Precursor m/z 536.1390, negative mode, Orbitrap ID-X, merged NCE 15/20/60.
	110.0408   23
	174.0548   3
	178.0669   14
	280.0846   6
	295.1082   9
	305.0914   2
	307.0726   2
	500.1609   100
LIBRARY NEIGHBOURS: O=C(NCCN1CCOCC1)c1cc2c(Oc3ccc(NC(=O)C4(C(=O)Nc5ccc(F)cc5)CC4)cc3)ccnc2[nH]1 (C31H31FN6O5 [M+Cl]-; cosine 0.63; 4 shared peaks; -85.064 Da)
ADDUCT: [M+Cl]-
NEUTRAL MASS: 501.1700
FORMULA: C28H24FN3O5
SMILES: c12cc(OC)c(OC)cc1c(Oc1ccc(NC(=O)C3(C(=O)Nc4ccc(F)cc4)CC3)cc1)ccn2
NAME: Cabozantinib
